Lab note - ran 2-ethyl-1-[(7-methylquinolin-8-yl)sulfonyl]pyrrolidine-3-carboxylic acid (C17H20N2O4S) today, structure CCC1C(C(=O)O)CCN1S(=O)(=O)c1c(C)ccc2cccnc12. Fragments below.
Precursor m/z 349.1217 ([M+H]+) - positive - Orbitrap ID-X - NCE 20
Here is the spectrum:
  349.121: 100 (C17H21N2O4S+)
  206.027: 21 (C10H8NO2S+)
  144.102: 7 (C7H14NO2+)
  142.065: 3 (C10H8N+)
  331.111: 2 (C17H19N2O3S+)
  126.091: 2 (C7H12NO+)
